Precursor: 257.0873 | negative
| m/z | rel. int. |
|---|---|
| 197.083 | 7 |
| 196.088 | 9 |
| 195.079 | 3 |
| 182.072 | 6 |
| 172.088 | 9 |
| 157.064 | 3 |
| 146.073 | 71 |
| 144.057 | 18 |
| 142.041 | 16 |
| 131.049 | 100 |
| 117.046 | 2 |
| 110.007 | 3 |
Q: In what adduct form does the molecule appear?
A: [M-H]-
Q: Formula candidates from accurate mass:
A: C8H17F2N2O3P (+0.4 ppm), C13H14N4S (+2.6 ppm), C12H16ClFN2O (+4.1 ppm); 23 CHNOPSFCl formulas within 10 ppm
Q: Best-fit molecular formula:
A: C13H14N4S
Q: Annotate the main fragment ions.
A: 146.073 C8H8N3-, 144.057 C8H6N3-, 142.041 C8H4N3-, 131.049 C7H5N3-, 110.007 C5H4NS-
Q: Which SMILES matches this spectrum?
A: Cc1ncsc1CN(C)c1nc2ccccc2[nH]1
Q: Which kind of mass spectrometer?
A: Bruker timsTOF Pro 2
Q: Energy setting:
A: 40 eV
Q: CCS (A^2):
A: 160.2
